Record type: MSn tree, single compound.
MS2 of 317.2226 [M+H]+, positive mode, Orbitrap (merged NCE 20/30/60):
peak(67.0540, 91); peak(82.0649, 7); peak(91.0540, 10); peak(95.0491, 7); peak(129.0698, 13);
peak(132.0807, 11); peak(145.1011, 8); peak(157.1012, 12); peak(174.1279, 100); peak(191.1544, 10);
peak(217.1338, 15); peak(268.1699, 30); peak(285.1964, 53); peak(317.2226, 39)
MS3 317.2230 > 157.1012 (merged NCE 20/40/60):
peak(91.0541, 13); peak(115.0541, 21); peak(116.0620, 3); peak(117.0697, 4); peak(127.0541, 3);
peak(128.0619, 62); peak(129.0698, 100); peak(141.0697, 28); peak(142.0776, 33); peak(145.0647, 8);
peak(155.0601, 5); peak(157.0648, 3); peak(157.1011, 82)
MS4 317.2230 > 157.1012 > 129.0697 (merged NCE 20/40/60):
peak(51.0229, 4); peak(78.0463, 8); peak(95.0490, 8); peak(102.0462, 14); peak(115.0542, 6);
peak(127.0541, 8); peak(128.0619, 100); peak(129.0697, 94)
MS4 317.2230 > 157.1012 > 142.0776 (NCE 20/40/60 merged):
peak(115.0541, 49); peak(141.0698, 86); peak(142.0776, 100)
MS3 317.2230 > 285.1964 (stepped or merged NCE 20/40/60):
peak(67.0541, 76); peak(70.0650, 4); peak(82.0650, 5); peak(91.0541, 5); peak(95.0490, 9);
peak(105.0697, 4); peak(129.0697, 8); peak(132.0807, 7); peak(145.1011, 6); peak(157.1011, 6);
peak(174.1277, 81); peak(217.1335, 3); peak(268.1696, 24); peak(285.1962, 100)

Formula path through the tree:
C19H29N2O2+ -(C7H16N2O2)-> C12H13+ -(C2H4)-> C10H9+
C19H29N2O2+ -(C7H16N2O2)-> C12H13+ -(CH3)-> C11H10+
C19H29N2O2+ -(CH4O)-> C18H25N2O+
- Predicted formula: C19H28N2O2
- Report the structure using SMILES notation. COC1CCCC1C(=O)N1CCC(CN)(c2ccccc2)CC1
